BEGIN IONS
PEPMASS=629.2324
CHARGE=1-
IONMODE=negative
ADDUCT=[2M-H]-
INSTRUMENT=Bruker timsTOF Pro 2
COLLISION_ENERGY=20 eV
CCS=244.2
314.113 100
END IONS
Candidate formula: C14H16F3N3O2. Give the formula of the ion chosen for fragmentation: C28H31F6N6O4-.
